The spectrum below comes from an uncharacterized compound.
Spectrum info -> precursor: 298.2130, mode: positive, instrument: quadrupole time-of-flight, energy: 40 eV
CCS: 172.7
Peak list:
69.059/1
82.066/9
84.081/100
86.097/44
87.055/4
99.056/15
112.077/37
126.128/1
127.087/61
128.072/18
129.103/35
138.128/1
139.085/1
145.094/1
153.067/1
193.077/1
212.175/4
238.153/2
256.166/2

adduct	[M+H]+
neutral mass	297.2052
diagnostic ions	84.081 = tetrahydropyridinium (piperidine type)
formula	C15H27N3O3
rdbe	4
smiles	CC(C)OC(=O)N1CCC(NC(=O)N(C)CC2CC2)CC1
